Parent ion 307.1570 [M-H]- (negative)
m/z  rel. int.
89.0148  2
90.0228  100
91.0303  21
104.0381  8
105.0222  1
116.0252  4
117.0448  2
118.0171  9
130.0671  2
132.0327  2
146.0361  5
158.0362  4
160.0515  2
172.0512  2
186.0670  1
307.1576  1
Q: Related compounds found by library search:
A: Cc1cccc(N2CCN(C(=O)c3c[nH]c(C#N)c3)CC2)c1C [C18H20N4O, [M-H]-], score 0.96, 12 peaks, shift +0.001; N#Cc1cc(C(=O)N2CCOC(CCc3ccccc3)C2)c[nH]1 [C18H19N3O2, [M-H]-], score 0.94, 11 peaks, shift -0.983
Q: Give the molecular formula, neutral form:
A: C18H20N4O
Q: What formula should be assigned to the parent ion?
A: C18H19N4O-
Q: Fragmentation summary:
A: 118.0171 C6H2N2O-, 91.0303 C5H3N2-, 90.0228 C5H2N2-
Q: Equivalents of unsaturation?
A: 11
Q: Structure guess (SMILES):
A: Cc1ccc(C)c(N2CCN(C(=O)c3c[nH]c(C#N)c3)CC2)c1
Q: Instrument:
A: Bruker timsTOF Pro 2
Q: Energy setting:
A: 60 eV
Q: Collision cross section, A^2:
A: 185.4
